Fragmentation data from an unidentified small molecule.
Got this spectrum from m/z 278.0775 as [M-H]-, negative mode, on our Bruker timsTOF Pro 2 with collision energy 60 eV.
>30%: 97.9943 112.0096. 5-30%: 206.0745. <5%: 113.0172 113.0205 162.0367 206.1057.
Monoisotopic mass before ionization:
279.0842
Identify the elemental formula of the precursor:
C13H13FN3OS-
Major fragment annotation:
112.0096 C4H4N2S-, 97.9943 C3H2N2S-
What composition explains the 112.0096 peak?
C4H4N2S-
Neutral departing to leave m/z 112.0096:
C9H9FNO
What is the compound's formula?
C13H14FN3OS
Determine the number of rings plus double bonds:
8
Notes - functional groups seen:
amide; aniline nitrogen; benzene ring; thiazole; aryl fluoride
Structure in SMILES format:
Cc1csc(NC(=O)CN(C)c2ccc(F)cc2)n1
Can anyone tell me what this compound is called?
2-[(4-fluorophenyl)(methyl)amino]-N-(4-methyl-1,3-thiazol-2-yl)acetamide
